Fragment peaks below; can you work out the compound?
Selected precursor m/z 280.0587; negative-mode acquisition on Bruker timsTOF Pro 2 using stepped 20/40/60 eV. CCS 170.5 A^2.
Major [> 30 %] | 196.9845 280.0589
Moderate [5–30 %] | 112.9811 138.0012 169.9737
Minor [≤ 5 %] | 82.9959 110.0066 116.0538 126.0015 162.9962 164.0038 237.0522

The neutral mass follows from [M-H]- as 280.0587 + 1.0073 = 281.0660 Da.
Within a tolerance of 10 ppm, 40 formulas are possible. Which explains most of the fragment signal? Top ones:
C12H15N3OS2 +1.1 ppm, 100%
C11H17ClFNO2S +2.6 ppm, 95%
C9H13F2N3O3S +5.0 ppm, 99%
Chosen: C12H15N3OS2. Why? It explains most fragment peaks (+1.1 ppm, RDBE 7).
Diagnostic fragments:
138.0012 C6H4NOS-, loss of C6H10N2S
126.0015 C5H4NOS-, loss of C7H10N2S
82.9959 C4H3S-, loss of C8H11N3OS
Pieces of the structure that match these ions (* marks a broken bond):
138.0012 *CNC(=O)c1ccsc1
126.0015 *NC(=O)c1ccsc1
82.9959 *c1ccsc1
This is N-[(5-tert-butyl-1,3,4-thiadiazol-2-yl)methyl]thiophene-3-carboxamide (C12H15N3OS2): CC(C)(C)c1nnc(CNC(=O)c2ccsc2)s1
